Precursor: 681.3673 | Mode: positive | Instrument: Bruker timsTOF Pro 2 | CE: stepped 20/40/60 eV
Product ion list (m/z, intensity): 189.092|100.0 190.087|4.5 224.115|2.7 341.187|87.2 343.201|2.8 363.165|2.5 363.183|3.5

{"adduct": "[2M+H]+", "neutral_mass": "340.1787", "formula": "C20H24N2O3", "precursor_ion": "C40H49N4O6+", "smiles": "O=C(NCc1noc2c1CCCC2)c1ccc(C2CCOCC2)cc1"}
